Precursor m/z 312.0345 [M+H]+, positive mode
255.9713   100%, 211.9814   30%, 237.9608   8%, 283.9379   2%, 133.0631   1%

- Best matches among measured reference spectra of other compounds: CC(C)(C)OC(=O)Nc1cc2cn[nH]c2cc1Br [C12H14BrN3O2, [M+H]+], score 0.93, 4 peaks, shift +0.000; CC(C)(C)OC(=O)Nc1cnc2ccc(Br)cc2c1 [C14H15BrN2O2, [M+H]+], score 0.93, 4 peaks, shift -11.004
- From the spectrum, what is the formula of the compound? C12H14BrN3O2
- Formula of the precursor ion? C12H15BrN3O2+
- Neutral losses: C4H8 (butene) to 255.9713, C5H8O2 (a Boc group, as isobutene + CO2) to 211.9814
- Enter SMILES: c1c(NC(=O)OC(C)(C)C)ccc2ncc(Br)n12
- Instrument: Orbitrap ID-X
- Which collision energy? NCE 30
